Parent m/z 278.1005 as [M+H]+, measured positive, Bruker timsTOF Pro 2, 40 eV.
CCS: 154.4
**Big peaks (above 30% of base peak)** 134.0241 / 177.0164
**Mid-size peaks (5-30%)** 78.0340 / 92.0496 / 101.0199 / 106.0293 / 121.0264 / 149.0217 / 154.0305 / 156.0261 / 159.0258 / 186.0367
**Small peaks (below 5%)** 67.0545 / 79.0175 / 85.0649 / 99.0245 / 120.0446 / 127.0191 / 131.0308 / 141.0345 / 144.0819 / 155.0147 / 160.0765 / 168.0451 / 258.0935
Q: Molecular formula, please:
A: C12H14F3NO3
Q: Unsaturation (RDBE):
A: 5
Q: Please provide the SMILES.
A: Cc1cc(C(=O)N2CC(C)(CO)C2)c(C(F)(F)F)o1
